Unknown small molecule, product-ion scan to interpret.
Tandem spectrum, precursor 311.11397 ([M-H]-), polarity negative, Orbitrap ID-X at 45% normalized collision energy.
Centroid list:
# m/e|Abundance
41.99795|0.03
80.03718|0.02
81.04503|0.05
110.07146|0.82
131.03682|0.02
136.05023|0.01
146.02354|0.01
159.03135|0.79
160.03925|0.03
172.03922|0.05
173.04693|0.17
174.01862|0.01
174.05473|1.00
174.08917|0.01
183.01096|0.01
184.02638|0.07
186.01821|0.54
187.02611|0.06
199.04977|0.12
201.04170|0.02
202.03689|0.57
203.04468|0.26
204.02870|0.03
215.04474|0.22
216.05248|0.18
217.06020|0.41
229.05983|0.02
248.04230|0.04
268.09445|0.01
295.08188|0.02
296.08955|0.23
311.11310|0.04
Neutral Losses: CH3 (a methyl radical) to 296.08955
Formula: C16H16N4O3
Smiles: COc1ccc2c(=O)c(C(=O)NCCc3cnc[nH]3)c[nH]c2c1
